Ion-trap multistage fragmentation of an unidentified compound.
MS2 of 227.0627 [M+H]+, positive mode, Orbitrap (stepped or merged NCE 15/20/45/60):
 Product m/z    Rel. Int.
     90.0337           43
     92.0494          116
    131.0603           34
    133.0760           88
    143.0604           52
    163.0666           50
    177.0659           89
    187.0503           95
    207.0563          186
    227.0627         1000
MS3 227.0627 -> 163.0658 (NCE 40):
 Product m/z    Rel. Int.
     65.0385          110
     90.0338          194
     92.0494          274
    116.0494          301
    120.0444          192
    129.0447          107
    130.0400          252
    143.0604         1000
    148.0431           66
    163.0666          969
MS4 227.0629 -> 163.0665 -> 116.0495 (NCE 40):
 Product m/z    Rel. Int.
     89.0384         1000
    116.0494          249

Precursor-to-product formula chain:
C10H9F2N2O2+ -(CHFO2)-> C9H8FN2+ -(CH2FN)-> C8H6N+
1. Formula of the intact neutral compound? C10H8F2N2O2
2. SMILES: Cn1c(C(F)F)nc2cc(C(=O)O)ccc21
